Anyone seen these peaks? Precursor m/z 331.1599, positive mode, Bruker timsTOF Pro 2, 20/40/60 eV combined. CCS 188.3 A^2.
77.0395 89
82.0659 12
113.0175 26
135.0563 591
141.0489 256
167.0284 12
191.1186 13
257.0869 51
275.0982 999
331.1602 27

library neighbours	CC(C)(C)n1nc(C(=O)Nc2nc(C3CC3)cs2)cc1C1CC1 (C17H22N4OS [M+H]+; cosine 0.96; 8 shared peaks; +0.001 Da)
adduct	[M+H]+
candidate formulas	C12H26O10 (+0.1 ppm), C14H20F6N2 (-1.3 ppm), C18H28Cl2O (+2.7 ppm), C17H22N4OS (+3.6 ppm), C15H24FN2O3P (+5.3 ppm); 43 CHNOPSFCl formulas within 10 ppm
formula	C17H22N4OS
precursor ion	C17H23N4OS+
rdbe	9
smiles	C1CC1c1cc(C(=O)Nc2nc(C3CC3)cs2)n(C(C)(C)C)n1
